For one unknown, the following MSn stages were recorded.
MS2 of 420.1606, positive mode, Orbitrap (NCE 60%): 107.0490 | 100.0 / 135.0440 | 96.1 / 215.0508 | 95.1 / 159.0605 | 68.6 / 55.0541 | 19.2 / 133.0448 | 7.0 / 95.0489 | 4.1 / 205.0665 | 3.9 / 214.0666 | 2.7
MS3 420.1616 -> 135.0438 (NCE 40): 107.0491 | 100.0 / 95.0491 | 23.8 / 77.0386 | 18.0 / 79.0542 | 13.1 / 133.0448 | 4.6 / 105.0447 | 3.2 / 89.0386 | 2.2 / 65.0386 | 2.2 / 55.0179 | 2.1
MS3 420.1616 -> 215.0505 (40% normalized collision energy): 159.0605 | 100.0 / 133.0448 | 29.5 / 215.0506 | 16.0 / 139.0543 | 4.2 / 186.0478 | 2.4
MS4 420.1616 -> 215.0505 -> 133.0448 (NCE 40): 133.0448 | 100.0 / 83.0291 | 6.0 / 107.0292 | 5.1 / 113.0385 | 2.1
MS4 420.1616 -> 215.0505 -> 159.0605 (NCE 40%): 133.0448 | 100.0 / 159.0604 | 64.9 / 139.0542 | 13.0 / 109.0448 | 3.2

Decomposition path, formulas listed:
C25H23FNO4+ -(C17H16FNO2)-> C8H7O2+
C25H23FNO4+ -(C12H15NO2)-> C13H8FO2+ -(C2O2)-> C11H8F+
Adduct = [M+H]+
Formula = C25H22FNO4
Smiles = O=C(O)c1ccc(CN(CC2CC2)C(=O)c2ccc(Oc3ccccc3F)cc2)cc1
